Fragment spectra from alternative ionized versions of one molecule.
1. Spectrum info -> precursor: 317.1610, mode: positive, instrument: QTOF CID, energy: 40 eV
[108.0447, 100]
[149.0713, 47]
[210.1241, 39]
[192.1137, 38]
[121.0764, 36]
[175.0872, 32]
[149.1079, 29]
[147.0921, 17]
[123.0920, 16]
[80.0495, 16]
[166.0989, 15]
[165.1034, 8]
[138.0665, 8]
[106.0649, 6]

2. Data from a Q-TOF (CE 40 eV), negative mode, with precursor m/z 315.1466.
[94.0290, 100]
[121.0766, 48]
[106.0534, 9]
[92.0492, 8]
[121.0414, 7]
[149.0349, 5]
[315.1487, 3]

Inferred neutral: 316.1537 from 317.1610 as [M+H]+; 316.1539 from 315.1466 as [M-H]-
{"formula": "C16H20N4O3", "fragments": "from the [M+H]+ precursor, 210.1241 C10H16N3O2+, 192.1137 C10H14N3O+, 149.0713 C8H9N2O+, 121.0764 C7H9N2+, 108.0447 C6H6NO+", "smiles": "CC1Cc2c(nn(C)c2C(=O)NCc2ccc(O)nc2)C(C)O1", "name": "rac-(5R,7S)-N-[(6-hydroxypyridin-3-yl)methyl]-2,5,7-trimethyl-2H,4H,5H,7H-pyrano[3,4-c]pyrazole-3-carboxamide"}
